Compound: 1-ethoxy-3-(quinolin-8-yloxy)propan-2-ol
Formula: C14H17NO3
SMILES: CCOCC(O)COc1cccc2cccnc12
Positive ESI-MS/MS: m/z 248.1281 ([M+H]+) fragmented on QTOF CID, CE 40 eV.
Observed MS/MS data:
Mass|int
146.061|1.000
145.053|0.335
118.066|0.196
128.050|0.172
156.082|0.157
117.058|0.127
158.061|0.108
184.077|0.072
154.066|0.053
91.056|0.039
172.077|0.025
155.074|0.024
